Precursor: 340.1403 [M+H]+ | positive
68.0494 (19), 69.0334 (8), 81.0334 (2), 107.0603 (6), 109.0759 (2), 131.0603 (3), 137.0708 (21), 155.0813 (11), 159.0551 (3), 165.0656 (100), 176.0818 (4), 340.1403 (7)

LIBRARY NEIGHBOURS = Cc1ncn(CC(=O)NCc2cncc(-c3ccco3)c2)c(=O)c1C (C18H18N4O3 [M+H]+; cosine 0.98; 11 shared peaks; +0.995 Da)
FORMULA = C17H17N5O3
FRAGMENTS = 165.0656 C8H9N2O2+, 137.0708 C7H9N2O+, 69.0334 C4H5O+
SMILES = Cc1ncn(CC(=O)NCc2nccnc2-c2ccco2)c(=O)c1C
INSTRUMENT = Orbitrap ID-X
COLLISION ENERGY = merged NCE 15/20/60
